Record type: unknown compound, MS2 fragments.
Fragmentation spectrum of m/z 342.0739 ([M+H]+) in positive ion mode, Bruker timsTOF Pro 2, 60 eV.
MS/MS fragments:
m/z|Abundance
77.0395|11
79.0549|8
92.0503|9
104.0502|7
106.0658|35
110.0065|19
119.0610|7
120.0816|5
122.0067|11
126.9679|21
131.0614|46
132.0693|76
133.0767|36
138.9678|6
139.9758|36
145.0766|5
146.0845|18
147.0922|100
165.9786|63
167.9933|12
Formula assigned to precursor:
C17H16N3OS2+
Major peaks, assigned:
165.9786 C7H4NS2+, 147.0922 C9H11N2+, 133.0767 C8H9N2+, 132.0693 C8H8N2+, 131.0614 C8H7N2+
Neutral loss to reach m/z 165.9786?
C10H12N2O
Notable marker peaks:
77.0395 = phenyl
What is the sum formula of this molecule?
C17H15N3OS2
Detected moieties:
amide; aniline nitrogen; benzene ring; thiophene; thiazole
Structure, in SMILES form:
CN1CCN(C(=O)c2cnc(-c3cccs3)s2)c2ccccc21
